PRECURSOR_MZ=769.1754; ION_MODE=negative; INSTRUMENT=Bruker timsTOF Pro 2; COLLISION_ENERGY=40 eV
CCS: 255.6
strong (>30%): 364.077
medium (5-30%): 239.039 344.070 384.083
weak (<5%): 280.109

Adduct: [2M-H]-
Neutral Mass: 385.0908
Formula: C16H17F2N3O4S
Groups: carboxylic acid, sulfonamide, benzene ring, pyrazole
Smiles: Cc1[nH]nc(C(F)F)c1NS(=O)(=O)c1cc(C(=O)O)cc2c1CCCC2
